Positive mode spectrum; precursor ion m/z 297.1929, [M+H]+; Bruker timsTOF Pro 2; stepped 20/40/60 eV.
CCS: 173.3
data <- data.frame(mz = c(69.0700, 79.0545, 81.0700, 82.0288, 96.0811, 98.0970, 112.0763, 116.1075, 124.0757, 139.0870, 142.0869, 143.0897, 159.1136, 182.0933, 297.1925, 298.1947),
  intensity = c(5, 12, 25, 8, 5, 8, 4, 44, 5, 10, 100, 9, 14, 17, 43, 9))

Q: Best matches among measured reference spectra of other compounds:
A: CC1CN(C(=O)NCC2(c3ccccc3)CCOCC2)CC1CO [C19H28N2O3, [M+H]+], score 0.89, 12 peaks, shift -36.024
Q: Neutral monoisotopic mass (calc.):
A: 296.1848
Q: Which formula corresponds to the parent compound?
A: C14H24N4O3
Q: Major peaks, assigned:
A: 182.0933 C8H12N3O2+, 159.1136 C7H15N2O2+, 142.0869 C7H12NO2+, 139.0870 C7H11N2O+, 116.1075 C6H14NO+, 82.0288 C4H4NO+, 81.0700 C6H9+, 79.0545 C6H7+
Q: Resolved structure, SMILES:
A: CC(C)c1noc(CCNC(=O)N2CC(C)C(CO)C2)n1
